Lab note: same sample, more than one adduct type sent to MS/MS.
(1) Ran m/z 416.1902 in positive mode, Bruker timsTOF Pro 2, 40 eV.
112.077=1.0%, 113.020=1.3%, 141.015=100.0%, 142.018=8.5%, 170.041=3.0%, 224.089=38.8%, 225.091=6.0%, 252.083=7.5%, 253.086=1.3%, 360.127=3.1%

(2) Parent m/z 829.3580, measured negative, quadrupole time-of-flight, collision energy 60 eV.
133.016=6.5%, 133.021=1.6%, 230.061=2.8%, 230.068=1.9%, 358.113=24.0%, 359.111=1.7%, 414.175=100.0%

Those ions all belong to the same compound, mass 415.1829 from 416.1902 as [M+H]+, 415.1826 from 829.3580 as [2M-H]-.
Q: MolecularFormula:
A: C21H23F2N5O2
Q: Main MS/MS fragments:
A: from the [2M-H]- precursor, 414.175 C21H22F2N5O2-; 133.016 C5HN4O-
Q: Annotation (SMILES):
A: Fc1cc(F)ccc1C(=O)N1CCC(C(=O)Nc2nn(C(C)(C)C)cc2C#N)CC1
Q: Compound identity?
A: N-(1-tert-butyl-4-cyano-1H-pyrazol-3-yl)-1-(2,4-difluorobenzoyl)piperidine-4-carboxamide
